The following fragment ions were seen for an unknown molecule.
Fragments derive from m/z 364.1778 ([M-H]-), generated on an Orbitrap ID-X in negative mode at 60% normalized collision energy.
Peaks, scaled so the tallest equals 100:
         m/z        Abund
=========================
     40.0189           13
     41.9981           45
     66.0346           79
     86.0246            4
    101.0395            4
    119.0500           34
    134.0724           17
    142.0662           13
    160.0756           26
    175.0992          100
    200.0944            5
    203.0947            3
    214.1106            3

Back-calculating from [M-H]-, 364.1778 + 1.0073 yields a neutral mass of 365.1851 Da.
20 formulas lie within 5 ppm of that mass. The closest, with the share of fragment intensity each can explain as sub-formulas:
C20H23N5O2 -0.3 ppm, 100%
C11H25FN9O2P -0.6 ppm, 96%
C15H24ClN9 +2.1 ppm, 76%
C15H23F4N5O +3.3 ppm, 93%
C17H24FN5O3 -3.4 ppm, 100%
Candidate C20H23N5O2 preferred (-0.3 ppm, RDBE 12); candidates such as C17H24FN5O3 achieve the same coverage only with more heteroatom kinds.
Top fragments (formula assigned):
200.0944 C10H10N5-, loss of C10H12O2
175.0992 C9H11N4-, loss of C11H11NO2
160.0756 C8H8N4-, loss of C12H14NO2
142.0662 C10H8N-, loss of C10H14N4O2
134.0724 C7H8N3-, loss of C13H14N2O2
119.0500 C8H7O-, loss of C12H15N5O
66.0346 C4H4N-, loss of C16H18N4O2
41.9981 CNO-, loss of C19H22N4O; cyanate
40.0189 C2H2N-, loss of C18H20N4O2
We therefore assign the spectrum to Cc1nn(C)c(C)c1-c1cc(C(=O)N2CCOC(c3ccccc3)C2)[nH]n1, a compound of formula C20H23N5O2.
